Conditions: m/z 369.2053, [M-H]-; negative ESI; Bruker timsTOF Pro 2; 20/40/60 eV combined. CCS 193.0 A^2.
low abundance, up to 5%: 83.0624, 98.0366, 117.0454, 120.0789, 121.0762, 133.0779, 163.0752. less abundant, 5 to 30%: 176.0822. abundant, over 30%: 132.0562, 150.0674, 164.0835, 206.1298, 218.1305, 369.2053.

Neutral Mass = 370.2117
Formula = C19H26N6O2
Fragments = 218.1305 C12H16N3O-, 164.0835 C8H10N3O-, 150.0674 C7H8N3O-
Smiles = CNc1ncccc1C(=O)N1CCC(C2CC2)C1c1n[nH]c(=O)n1C(C)C
